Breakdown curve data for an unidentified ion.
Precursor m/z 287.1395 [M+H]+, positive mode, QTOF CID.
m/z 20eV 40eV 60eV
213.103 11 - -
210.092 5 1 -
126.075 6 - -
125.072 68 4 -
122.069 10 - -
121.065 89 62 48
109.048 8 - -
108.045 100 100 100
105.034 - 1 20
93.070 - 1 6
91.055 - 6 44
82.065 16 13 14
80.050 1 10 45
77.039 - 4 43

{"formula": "C16H18N2O3", "smiles": "COC(=O)CC(NC(=O)c1cccn1C)c1ccccc1"}
